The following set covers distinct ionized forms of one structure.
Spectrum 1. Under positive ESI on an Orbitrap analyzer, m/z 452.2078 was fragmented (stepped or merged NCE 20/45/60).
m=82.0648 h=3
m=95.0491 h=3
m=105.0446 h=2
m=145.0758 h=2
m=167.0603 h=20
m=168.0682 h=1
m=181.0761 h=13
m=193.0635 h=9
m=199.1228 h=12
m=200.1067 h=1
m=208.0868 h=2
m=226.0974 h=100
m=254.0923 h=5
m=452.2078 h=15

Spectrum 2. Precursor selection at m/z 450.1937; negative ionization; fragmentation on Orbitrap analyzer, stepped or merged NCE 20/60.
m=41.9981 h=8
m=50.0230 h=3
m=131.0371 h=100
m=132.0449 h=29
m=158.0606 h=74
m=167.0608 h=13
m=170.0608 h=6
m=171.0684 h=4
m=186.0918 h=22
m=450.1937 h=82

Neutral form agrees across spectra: 451.2005 from 452.2078 as [M+H]+, 451.2010 from 450.1937 as [M-H]-.
1. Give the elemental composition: C27H25N5O2
2. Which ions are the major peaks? from the [M+H]+ precursor, 226.0974 C13H12N3O+; 199.1228 C13H15N2+; 193.0635 C12H7N3+; 181.0761 C12H9N2+; 167.0603 C11H7N2+
3. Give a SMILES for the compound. c1cc2c(C)nn(-c3ccccc3)c2nc1C(=O)N1CCC(C2C(=O)Nc3ccccc32)CC1
